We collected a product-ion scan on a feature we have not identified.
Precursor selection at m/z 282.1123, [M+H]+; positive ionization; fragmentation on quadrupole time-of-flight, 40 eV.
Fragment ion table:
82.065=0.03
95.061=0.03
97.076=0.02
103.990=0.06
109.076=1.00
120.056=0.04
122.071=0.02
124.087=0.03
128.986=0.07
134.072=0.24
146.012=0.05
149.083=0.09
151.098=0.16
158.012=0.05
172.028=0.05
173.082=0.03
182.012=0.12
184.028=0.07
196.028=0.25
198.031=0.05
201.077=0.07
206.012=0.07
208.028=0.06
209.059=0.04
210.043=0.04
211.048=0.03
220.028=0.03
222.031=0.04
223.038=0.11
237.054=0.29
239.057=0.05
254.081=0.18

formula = C12H16ClN5O
groups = pyrazole, pyrimidine, aryl chloride
smiles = CCOc1nc(Nc2c(C)nn(C)c2C)ncc1Cl
name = 5-chloro-4-ethoxy-N-(1,3,5-trimethyl-1H-pyrazol-4-yl)pyrimidin-2-amine
